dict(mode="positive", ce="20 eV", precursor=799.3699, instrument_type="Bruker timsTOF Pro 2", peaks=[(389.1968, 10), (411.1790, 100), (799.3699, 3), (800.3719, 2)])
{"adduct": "[2M+Na]+", "neutral_mass": "388.1899", "formula": "C23H24N4O2", "fragments": "411.1790 C23H24N4NaO2+", "rdbe": "14"}
